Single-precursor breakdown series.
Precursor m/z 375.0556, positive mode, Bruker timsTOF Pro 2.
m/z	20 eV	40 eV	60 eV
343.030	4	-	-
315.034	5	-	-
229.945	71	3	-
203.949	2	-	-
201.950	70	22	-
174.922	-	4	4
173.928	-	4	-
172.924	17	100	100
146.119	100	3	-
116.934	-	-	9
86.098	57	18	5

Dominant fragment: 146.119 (C7H16NO2+) at low energy, 172.924 (C5H2BrO2+) at high energy.
- PRECURSOR_TYPE: [M+H]+
- Fragment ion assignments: 229.945 C7H5BrNO3+; 201.950 C6H5BrNO2+; 172.924 C5H2BrO2+; 146.119 C7H16NO2+; 86.098 C5H12N+
- Which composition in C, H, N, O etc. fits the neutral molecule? C14H19BrN2O5
- Any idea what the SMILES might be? COC(=O)C(CC(C)C)NC(=O)CNC(=O)c1ccc(Br)o1
